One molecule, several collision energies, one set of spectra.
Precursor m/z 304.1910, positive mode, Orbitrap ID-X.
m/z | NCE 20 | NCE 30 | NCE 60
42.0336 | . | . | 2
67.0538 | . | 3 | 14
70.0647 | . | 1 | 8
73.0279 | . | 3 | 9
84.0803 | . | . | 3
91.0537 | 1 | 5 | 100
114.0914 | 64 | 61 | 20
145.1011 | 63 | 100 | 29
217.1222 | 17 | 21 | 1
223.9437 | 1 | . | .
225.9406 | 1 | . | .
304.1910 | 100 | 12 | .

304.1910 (C18H26NO3+) dominates at low energy and 91.0537 (C7H7+) at high energy.
1. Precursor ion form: [M+H]+
2. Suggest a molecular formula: C18H25NO3
3. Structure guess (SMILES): O=C(OCCN1CCOCC1)C1(c2ccccc2)CCCC1
